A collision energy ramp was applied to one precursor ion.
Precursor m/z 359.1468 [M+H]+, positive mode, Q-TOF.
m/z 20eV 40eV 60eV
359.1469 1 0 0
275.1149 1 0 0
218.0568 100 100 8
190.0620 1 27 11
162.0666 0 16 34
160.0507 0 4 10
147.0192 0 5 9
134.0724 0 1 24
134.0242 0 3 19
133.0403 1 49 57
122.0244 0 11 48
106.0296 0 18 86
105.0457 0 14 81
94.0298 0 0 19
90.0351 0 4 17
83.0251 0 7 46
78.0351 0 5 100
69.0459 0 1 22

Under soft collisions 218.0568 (C10H8N3O3+) leads; under hard collisions 78.0351 (C5H4N+) leads.
MolecularFormula: C16H18N6O4. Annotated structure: Cc1noc(COc2ccc(C(=O)N(C)C(C)c3nc(C)no3)cn2)n1.
